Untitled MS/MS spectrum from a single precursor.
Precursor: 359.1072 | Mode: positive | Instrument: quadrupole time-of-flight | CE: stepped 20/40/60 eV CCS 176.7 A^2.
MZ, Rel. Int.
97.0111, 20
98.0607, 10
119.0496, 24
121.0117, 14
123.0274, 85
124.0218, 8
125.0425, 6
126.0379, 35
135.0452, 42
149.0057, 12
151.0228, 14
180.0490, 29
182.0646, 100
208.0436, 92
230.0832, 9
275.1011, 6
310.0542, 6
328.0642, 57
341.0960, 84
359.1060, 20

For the [M+H]+ case the neutral comes to 359.1072 - 1.0073 = 358.0999 Da.
Formula: C18H18N2O4S, +3.3 ppm, RDBE 11 (one of 118 candidates at 10 ppm).
So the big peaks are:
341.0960 C18H17N2O3S+, loss of water (H2O)
328.0642 C17H14NO4S+, loss of methylamine (CH5N)
208.0436 C10H10NO2S+, loss of C8H9NO2
182.0646 C9H12NOS+, loss of C9H7NO3
180.0490 C9H10NOS+, loss of C9H9NO3
135.0452 C8H7O2+, loss of C10H12N2O2S
126.0379 C6H8NS+, loss of C12H11NO4
123.0274 C7H7S+, loss of C11H12N2O4
119.0496 C8H7O+, loss of C10H12N2O3S
Substructure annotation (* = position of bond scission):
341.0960 *C(=O)c1cccc(CNC(=O)C2CC(=O)N(C)C2c2cccs2)c1
328.0642 *C(=O)CC(C(=O)NCc1cccc(C(=O)O)c1)C(*)c1cccs1
208.0436 *C(=O)C1CC(=O)N(C)C1c1cccs1
182.0646 *C1CC(=O)N(C)C1c1cccs1
Identification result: 3-({[1-methyl-5-oxo-2-(thiophen-2-yl)pyrrolidin-3-yl]formamido}methyl)benzoic acid (C18H18N2O4S) with SMILES CN1C(=O)CC(C(=O)NCc2cccc(C(=O)O)c2)C1c1cccs1.
